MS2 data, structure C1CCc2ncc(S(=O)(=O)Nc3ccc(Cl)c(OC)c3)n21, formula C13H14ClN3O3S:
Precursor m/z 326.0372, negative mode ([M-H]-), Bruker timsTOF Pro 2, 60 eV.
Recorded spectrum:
major (above 30% of base peak): m/z 65.9991 / 107.0614 / 128.0378 / 154.0412 / 155.0484 / 182.0354 / 183.0424
moderate (5-30%): m/z 116.0384 / 129.0328 / 130.0179 / 164.9969 / 171.0211 / 179.0005 / 182.0723 / 193.0154 / 218.0121
Ion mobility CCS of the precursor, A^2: 177.8
